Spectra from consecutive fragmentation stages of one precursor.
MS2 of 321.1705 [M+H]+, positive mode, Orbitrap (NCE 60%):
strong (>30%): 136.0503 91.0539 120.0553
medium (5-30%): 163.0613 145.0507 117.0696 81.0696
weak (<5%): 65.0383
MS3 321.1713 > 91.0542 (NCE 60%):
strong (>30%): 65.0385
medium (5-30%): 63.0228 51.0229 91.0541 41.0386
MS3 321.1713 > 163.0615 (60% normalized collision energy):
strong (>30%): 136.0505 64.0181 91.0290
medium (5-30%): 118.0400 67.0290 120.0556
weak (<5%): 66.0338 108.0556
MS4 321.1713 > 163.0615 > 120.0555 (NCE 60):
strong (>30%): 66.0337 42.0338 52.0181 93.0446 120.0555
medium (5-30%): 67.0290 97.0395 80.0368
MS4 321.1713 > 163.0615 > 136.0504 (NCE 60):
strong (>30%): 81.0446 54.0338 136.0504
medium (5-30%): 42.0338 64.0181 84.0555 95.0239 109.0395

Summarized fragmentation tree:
C19H21N4O+ -(C12H14N4O)-> C7H7+
C19H21N4O+ -(C12H14)-> C7H7N4O+ -(CHNO)-> C6H6N3+
C19H21N4O+ -(C12H14)-> C7H7N4O+ -(CHN)-> C6H6N3O+
formula: C19H20N4O
smiles: O=C(NCC1(Cc2ccccc2)CCC1)c1nccn2ccnc12
